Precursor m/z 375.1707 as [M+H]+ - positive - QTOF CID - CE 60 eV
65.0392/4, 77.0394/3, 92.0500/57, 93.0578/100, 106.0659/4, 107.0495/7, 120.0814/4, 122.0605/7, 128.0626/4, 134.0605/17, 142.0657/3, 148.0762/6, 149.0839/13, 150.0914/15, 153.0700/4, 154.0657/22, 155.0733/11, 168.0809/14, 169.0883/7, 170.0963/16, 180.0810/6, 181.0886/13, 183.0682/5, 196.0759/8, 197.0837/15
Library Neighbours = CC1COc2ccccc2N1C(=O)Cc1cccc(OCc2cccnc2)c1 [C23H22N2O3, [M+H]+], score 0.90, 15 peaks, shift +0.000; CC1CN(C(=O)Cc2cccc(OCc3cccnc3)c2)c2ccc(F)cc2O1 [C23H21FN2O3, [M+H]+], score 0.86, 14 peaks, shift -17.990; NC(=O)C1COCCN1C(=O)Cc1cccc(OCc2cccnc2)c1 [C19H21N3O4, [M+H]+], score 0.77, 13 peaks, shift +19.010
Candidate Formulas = C23H22N2O3 (+1.0 ppm), C13H31N2O6PS (-1.7 ppm), C10H27ClN8O3S (+5.0 ppm), C20H23F5O (-9.3 ppm); 93 CHNOPSFCl formulas within 10 ppm
Formula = C23H22N2O3
Fragments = 170.0963 C12H12N+, 154.0657 C11H8N+, 134.0605 C8H8NO+, 93.0578 C6H7N+, 92.0500 C6H6N+
Smiles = Cc1ccc2c(c1)OCCN2C(=O)Cc1cccc(OCc2cccnc2)c1
